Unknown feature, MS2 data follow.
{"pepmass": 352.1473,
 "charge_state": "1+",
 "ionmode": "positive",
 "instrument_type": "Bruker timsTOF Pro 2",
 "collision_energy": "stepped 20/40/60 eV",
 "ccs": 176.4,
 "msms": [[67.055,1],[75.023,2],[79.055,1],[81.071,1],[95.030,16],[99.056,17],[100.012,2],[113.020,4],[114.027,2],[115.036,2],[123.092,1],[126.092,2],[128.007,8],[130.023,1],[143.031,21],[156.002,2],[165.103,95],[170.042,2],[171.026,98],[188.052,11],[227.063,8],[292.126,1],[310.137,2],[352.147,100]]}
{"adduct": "[M+H]+", "formula": "C17H19F2N3O3", "smiles": "COc1ccc(F)c(C(=O)NC2CCC(Cc3nnc(C)o3)C2)c1F", "name": "2,6-difluoro-3-methoxy-N-[(1S,3R)-3-[(5-methyl-1,3,4-oxadiazol-2-yl)methyl]cyclopentyl]benzamide"}
